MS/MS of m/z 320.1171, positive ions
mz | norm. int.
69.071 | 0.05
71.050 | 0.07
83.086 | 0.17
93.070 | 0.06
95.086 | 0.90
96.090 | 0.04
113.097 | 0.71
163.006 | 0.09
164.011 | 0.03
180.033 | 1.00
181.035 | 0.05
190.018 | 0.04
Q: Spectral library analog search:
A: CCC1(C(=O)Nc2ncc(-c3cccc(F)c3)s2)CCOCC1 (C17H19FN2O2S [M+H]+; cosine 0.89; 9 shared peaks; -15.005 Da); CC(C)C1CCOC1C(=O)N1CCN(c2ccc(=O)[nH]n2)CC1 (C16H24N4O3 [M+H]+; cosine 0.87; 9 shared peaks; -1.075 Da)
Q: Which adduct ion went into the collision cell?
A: [M+H]+
Q: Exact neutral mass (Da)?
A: 319.1088
Q: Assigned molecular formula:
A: C16H18ClN3O2
Q: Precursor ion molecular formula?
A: C16H19ClN3O2+
Q: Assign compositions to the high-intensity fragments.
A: 180.033 C8H7ClN3+; 163.006 C8H4ClN2+; 113.097 C7H13O+; 95.086 C7H11+; 83.086 C6H11+
Q: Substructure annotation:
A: amide; pyridine; aryl chloride
Q: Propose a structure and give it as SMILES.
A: CCC1(C(=O)Nc2ccc3cc(Cl)cnc3n2)CCOCC1
Q: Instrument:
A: Bruker timsTOF Pro 2
Q: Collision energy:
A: 40 eV
Q: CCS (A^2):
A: 174.1
